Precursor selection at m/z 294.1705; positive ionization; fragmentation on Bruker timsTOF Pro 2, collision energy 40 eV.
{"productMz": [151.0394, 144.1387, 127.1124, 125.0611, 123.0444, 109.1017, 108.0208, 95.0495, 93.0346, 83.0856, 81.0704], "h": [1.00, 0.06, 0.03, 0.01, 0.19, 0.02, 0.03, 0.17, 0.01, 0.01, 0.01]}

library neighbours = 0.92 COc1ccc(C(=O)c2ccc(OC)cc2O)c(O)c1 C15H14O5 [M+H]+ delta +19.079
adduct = [M+H]+
candidate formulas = C16H23NO4 (+1.8 ppm), C13H24FNO5 (-2.1 ppm), C14H25F2NOS (+2.5 ppm), C10H24N5O3P (+5.3 ppm); 14 CHNOPSFCl formulas within 10 ppm
formula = C16H23NO4
fragments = 151.0394 C8H7O3+; 144.1387 C8H18NO+; 123.0444 C7H7O2+; 108.0208 C6H4O2+; 95.0495 C6H7O+
groups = amide; phenol; methoxy; benzene ring
smiles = COc1ccc(O)c(C(=O)NCCC2CCOC(C)C2)c1
